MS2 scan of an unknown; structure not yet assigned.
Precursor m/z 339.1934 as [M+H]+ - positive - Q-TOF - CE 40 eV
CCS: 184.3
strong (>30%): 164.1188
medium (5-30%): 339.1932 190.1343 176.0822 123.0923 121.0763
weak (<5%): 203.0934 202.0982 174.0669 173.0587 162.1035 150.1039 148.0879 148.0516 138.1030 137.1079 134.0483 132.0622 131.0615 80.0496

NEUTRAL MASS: 338.1855
PRECURSOR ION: C18H23N6O+
FRAGMENTS: 190.1343 C11H16N3+; 164.1188 C9H14N3+; 123.0923 C7H11N2+
FORMULA: C18H22N6O
RDBE: 11
GROUPS: aniline nitrogen; benzene ring; piperazine; imidazole; pyrimidine
SMILES: Cc1nc(C)c(C)c(N2CCN(c3cccc4[nH]c(=O)[nH]c34)CC2)n1
NAME: 4-[4-(2,5,6-trimethylpyrimidin-4-yl)piperazin-1-yl]-2,3-dihydro-1H-1,3-benzodiazol-2-one
